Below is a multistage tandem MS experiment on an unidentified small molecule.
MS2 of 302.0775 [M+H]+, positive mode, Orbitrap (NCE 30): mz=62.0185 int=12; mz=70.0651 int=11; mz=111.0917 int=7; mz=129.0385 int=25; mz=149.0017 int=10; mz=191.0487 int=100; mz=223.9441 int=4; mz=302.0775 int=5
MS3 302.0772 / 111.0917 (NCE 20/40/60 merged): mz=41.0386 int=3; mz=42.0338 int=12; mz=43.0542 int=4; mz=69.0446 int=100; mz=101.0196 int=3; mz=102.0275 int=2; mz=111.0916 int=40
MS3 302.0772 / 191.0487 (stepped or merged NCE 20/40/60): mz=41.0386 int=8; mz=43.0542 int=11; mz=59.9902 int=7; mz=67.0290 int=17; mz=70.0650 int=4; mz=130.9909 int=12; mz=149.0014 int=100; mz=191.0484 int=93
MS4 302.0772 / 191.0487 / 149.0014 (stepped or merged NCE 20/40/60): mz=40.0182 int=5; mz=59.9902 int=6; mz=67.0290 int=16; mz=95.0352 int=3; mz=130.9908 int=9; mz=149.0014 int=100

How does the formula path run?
C12H14F2N3O2S+, minus C6H3F2NO2S gives C6H11N2+
FORMULA: C12H13F2N3O2S
SMILES: CC(C)n1cnc(S(=O)(=O)Nc2ccc(F)c(F)c2)c1
